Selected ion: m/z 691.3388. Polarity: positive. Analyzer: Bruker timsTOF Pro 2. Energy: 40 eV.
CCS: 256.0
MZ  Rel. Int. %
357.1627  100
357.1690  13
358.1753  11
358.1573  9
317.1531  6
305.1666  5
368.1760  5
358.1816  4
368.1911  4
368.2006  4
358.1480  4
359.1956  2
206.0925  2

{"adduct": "[2M+Na]+", "formula": "C15H22N6O3", "rdbe": "8", "smiles": "COC1CC(c2nc(C)no2)N(C(=O)Nc2ccnn2C(C)C)C1"}
